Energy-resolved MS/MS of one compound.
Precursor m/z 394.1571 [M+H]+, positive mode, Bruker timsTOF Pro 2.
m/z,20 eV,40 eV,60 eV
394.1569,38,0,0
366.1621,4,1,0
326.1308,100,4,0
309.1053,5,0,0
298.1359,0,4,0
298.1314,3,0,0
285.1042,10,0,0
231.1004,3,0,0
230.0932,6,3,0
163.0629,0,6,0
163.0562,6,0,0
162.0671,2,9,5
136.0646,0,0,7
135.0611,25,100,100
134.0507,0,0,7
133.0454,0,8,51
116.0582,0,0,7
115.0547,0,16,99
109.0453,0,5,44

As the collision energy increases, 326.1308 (C18H17FN3O2+) gives way to 135.0611 (C9H8F+) as the dominant ion.
Fragments	326.1308 C18H17FN3O2+; 135.0611 C9H8F+; 133.0454 C9H6F+; 115.0547 C9H7+; 109.0453 C7H6F+
Formula	C22H20FN3O3
Smiles	O=C(Nc1ccc(OCc2noc(C3CC3)n2)cc1)C1(c2ccc(F)cc2)CC1
